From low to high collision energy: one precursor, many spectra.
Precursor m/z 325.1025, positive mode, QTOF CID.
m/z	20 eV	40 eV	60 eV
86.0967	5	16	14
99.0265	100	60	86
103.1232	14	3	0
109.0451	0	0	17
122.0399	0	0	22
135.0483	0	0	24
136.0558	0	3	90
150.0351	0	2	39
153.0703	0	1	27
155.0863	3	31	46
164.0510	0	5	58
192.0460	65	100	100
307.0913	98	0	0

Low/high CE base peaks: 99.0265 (C5H7S+) / 192.0460 (C10H7FNO2+).
- Which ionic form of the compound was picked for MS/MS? [M+H]+
- Major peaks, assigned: 307.0913 C15H16FN2O2S+, 192.0460 C10H7FNO2+, 164.0510 C9H7FNO+, 150.0351 C8H5FNO+, 136.0558 C8H7FN+, 122.0399 C7H5FN+, 109.0451 C7H6F+, 99.0265 C5H7S+
- Composition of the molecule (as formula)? C15H17FN2O3S
- Annotated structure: c1(F)cc2c(cc1C(=O)NCC1(O)CCSC1)CCC(=O)N2
- Exam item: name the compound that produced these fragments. 7-fluoro-N-[(3-hydroxythiolan-3-yl)methyl]-2-oxo-1,2,3,4-tetrahydroquinoline-6-carboxamide
